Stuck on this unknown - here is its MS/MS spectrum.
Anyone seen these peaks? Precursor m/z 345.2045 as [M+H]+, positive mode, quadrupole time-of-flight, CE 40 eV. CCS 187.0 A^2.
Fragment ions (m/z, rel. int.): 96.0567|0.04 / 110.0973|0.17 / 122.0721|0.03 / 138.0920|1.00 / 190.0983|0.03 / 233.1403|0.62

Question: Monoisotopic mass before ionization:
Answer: 344.1961
Question: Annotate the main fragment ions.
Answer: 233.1403 C12H17N4O+; 138.0920 C8H12NO+; 110.0973 C7H12N+; 96.0567 C4H6N3+
Question: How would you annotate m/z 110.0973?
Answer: C7H12N+
Question: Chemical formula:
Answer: C17H24N6O2
Question: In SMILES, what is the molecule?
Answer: CCCc1noc(C(C)N2CCC(C(=O)Nc3ncccn3)CC2)n1
